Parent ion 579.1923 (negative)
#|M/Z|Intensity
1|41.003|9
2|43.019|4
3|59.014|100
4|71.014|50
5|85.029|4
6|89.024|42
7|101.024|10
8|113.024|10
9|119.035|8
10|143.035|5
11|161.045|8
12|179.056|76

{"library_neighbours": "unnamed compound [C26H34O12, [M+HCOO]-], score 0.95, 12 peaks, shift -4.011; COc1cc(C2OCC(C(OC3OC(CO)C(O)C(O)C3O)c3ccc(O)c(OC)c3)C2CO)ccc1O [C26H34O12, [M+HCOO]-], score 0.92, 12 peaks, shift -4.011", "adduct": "[M+HCOO]-", "formula": "C23H34O14", "class": "Carbohydrates and carbohydrate conjugates", "groups": "alcohol, methoxy, glycoside, benzene ring", "name": "Isosyringinoside", "smiles": "COc1cc(C=CCOC2OC(CO)C(O)C(O)C2O)cc(OC)c1OC1OC(CO)C(O)C(O)C1O", "instrument": "Orbitrap ID-X, MSn scans merged into one pseudo-MS2", "collision_energy": "NCE 15/20/40/60 merged"}
